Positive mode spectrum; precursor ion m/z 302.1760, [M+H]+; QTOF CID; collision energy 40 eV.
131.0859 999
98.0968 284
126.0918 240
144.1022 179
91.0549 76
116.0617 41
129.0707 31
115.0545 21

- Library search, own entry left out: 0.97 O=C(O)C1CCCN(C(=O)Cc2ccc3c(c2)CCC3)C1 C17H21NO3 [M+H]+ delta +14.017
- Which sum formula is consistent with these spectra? C18H23NO3
- Write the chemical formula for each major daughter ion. 144.1022 C7H14NO2+; 131.0859 C10H11+; 126.0918 C7H12NO+; 98.0968 C6H12N+; 91.0549 C7H7+
- Predicted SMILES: CC1CCC(C(=O)O)CN1C(=O)Cc1ccc2c(c1)CCC2
